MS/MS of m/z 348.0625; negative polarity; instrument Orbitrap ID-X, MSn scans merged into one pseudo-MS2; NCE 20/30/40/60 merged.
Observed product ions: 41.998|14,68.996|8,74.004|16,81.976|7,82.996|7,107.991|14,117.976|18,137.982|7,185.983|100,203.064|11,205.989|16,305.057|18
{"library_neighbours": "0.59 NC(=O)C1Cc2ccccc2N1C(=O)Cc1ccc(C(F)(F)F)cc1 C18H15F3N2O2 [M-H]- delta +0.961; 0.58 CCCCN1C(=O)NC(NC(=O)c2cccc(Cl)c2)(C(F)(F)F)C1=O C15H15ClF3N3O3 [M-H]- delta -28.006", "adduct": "[M-H]-", "formula": "C13H14F3N3O3S", "fragments": "305.057 C12H12F3N2O2S-; 205.989 C7H3F3NOS-; 185.983 C7H2F2NOS-", "diagnostic_ions": "41.998 = cyanate", "groups": "amide, imide, urea, thiophene, trifluoromethyl", "smiles": "C(C)(C)CN1C(=O)NC(NC(=O)c2cccs2)(C(F)(F)F)C1=O"}
